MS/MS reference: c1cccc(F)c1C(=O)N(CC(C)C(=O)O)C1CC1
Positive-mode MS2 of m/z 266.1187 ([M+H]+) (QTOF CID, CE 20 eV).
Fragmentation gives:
tall (30-100%):
123.0245
medium (5-30%):
70.0647,126.0919,192.0813,248.1080
short (0-5%):
98.0971,108.0802
Collision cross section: 153.0
